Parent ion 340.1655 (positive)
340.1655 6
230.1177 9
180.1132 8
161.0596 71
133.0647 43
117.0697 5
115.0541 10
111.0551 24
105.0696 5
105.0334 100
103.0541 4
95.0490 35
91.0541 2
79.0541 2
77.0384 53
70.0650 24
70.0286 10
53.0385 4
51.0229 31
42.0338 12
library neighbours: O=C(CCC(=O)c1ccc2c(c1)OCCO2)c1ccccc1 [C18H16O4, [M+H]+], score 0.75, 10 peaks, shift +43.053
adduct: [M+H]+
neutral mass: 339.1583
candidate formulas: C19H21N3O3 (-0.2 ppm), C13H22N7O2P (+2.8 ppm), C16H22FN3O4 (-3.6 ppm), C14H30ClN3S2 (+3.7 ppm); 22 CHNOPSFCl formulas within 5 ppm
formula: C19H21N3O3
fragments: 161.0596 C10H9O2+; 133.0647 C9H9O+; 105.0334 C7H5O+; 95.0490 C6H7O+; 77.0384 C6H5+
diagnostic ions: 105.0334 = benzoyl, 77.0384 = phenyl, 70.0650 = pyrrolinium (proline/pyrrolidine immonium)
groups: amide; ketone; benzene ring; pyrrolidine; pyrimidine
smiles: C(=O)(CCC(=O)N1CCC(Oc2ccnc(C)n2)C1)c1ccccc1
instrument: Orbitrap ID-X, MSn scans merged into one pseudo-MS2
collision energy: stepped or merged NCE 15/20/30/40/60
